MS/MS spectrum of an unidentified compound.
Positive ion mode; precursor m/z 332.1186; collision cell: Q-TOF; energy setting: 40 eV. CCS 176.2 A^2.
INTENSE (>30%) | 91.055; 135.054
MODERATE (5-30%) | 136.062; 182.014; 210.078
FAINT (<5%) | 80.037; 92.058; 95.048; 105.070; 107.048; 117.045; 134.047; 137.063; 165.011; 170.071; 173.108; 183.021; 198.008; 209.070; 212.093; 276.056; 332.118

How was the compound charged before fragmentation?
[M+H]+
What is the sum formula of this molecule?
C15H17N5O2S
Elucidated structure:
CC(C)(C)c1ccccc1S(=O)(=O)Nc1nc2ncccn2n1
